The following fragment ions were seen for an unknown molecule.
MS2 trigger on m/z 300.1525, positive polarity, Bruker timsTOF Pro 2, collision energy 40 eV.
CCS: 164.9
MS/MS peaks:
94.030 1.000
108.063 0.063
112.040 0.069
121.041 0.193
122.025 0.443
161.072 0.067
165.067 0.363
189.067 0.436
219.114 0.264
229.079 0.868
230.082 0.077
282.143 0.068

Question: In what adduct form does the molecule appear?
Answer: [M+H]+
Question: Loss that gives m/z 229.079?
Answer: C4H9N
Question: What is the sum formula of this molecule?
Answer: C14H19F2N3O2
Question: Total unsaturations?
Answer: 6
Question: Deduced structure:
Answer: C(F)(F)CN1CCN(C(=O)c2cccc(=O)[nH]2)CC1CC
Question: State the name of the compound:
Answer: 6-[4-(2,2-difluoroethyl)-3-ethylpiperazine-1-carbonyl]-1,2-dihydropyridin-2-one
